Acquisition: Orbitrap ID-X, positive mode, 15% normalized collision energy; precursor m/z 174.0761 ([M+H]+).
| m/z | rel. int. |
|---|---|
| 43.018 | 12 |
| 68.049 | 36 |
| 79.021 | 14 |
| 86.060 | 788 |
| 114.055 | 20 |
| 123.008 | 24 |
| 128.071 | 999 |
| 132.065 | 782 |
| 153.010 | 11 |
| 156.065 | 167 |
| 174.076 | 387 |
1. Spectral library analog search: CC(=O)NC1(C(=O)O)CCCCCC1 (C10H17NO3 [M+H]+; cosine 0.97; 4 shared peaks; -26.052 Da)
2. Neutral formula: C7H11NO4
3. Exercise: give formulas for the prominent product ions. 156.065 C7H10NO3+, 132.065 C5H10NO3+, 128.071 C6H10NO2+, 86.060 C4H8NO+, 68.049 C4H6N+
4. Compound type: Organic acids and derivatives > Carboxylic acids and derivatives > Amino acids, peptides, and analogues
5. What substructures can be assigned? carboxylic acid, amide, alcohol, pyrrolidine
6. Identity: Oxaceprol
7. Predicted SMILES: CC(=O)N1CC(O)CC1C(=O)O
